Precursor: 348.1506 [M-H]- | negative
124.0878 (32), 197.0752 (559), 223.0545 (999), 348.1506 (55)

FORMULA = C16H23N5O2S
PRECURSOR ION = C16H22N5O2S-
RDBE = 8
SMILES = CCCn1nccc1NC(=O)NC(CC)C(=O)NCc1cccs1
INSTRUMENT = Orbitrap ID-X
COLLISION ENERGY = NCE 15
